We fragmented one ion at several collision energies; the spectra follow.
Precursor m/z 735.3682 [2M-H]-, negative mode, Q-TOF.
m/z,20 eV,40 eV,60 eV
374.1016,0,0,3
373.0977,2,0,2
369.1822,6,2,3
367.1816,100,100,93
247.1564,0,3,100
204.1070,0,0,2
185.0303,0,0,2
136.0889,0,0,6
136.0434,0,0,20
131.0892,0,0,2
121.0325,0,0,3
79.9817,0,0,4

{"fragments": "247.1564 C13H19N4O-; 136.0434 C4H10NO2S-", "formula": "C17H28N4O3S", "smiles": "CCCCS(=O)(=O)N1CCC(C(=O)Nc2c3c(nn2C)CCC3)CC1"}
